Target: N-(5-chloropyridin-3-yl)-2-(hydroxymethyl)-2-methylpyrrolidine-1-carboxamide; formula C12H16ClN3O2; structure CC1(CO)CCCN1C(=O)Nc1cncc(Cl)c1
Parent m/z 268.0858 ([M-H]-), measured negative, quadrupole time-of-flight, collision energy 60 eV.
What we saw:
{m/z: 89.015 Int.: 89; m/z: 91.030 Int.: 103; m/z: 127.007 Int.: 999; m/z: 152.002 Int.: 32}
CCS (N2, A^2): 161.4
